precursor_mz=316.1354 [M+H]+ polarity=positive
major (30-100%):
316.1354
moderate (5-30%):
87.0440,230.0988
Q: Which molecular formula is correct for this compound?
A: C15H19F2NO4
Q: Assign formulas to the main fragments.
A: 230.0988 C11H14F2NO2+, 87.0440 C4H7O2+
Q: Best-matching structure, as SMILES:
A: O=C(O)CCCN1CCOC(c2ccc(OC(F)F)cc2)C1
Q: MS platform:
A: Orbitrap ID-X
Q: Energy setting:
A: 20% (normalized)
